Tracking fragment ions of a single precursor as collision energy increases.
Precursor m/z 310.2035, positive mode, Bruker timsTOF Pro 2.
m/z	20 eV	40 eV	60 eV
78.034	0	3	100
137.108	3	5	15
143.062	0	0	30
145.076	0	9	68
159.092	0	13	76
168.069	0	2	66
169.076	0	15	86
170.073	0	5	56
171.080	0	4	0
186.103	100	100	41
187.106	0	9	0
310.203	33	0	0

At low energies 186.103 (C11H12N3+) dominates the spectrum; 78.034 (C5H4N+) does so at high energies.
Anyone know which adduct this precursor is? [M+H]+. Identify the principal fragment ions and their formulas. 186.103 C11H12N3+; 170.073 C10H8N3+; 169.076 C11H9N2+; 168.069 C11H8N2+; 159.092 C10H11N2+; 145.076 C9H9N2+; 143.062 C9H7N2+; 137.108 C8H13N2+. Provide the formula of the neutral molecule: C18H23N5. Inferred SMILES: Cc1nn(-c2ccccn2)c(C)c1CN1CCCC(CC#N)C1.
